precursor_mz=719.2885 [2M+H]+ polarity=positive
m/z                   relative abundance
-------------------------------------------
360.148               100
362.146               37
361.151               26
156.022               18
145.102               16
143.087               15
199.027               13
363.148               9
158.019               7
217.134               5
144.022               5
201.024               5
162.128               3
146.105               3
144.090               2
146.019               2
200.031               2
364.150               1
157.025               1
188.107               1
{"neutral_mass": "359.1401", "formula": "C19H22ClN3O2", "precursor_ion": "C38H45Cl2N6O4+", "smiles": "C(NC(=O)N1CC(Cc2cccc(C)c2)C1)c1cnc(OC)c(Cl)c1", "instrument": "Bruker timsTOF Pro 2", "collision_energy": "stepped 20/40/60 eV", "ccs": "261.9"}
